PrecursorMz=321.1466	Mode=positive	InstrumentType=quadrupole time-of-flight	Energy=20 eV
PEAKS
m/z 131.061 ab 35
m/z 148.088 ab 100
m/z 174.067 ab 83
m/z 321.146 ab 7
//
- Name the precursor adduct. [M+H]+
- Exact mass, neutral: 320.1386
- Formulas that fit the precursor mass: C16H20F4O2 (-1.9 ppm), C17H16N6O (+2.4 ppm), C8H23Cl2FN8 (-4.2 ppm), C16H23F3OS (-8.9 ppm); 48 CHNOPSFCl formulas within 10 ppm
- Composition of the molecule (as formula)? C17H16N6O
- Structure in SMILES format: O=C(NCc1cn2ccccc2n1)NCc1cn2ccccc2n1
- Title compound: 1,3-bis({imidazo[1,2-a]pyridin-2-yl}methyl)urea
